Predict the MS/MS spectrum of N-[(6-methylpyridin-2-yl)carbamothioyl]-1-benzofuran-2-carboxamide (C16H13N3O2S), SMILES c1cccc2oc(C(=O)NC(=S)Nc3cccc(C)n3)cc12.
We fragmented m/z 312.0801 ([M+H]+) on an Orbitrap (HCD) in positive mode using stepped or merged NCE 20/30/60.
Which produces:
312.0815;5,
162.0550;5,
151.0323;100,
110.0598;28,
92.0492;7,
65.0383;2
